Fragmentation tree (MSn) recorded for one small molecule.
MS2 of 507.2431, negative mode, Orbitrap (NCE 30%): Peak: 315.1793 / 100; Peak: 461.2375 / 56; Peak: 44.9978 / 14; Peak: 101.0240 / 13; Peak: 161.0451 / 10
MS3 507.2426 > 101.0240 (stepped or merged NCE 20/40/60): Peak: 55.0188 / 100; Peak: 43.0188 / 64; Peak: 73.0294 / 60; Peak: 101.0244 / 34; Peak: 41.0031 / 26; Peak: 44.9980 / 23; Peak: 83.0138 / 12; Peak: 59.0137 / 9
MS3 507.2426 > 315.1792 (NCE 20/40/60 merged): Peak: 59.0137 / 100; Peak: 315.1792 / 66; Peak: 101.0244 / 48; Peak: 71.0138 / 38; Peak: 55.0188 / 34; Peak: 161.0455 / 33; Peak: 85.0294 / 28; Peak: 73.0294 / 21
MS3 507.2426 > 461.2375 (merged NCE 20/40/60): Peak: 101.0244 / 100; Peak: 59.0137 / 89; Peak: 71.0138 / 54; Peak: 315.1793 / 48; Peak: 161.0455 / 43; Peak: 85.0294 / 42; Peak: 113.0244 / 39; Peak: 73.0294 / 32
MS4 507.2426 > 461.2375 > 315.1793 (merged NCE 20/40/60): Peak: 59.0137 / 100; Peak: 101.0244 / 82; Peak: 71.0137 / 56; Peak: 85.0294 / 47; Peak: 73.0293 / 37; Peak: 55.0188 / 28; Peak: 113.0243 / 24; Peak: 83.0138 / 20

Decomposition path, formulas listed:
C23H39O12- -(C19H34O9)-> C4H5O3-
C23H39O12- -(C7H12O6)-> C16H27O6-
C23H39O12- -(CH2O2)-> C22H37O10- -(C6H10O4)-> C16H27O6-
Question: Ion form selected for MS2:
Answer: [M+HCOO]-
Question: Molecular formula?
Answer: C22H38O10
Question: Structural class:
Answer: Prenol lipids
Question: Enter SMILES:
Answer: CC1OC(OCC2OC(OCC3CCC4CC3C4(C)C)C(O)C(O)C2O)C(O)C(O)C1O
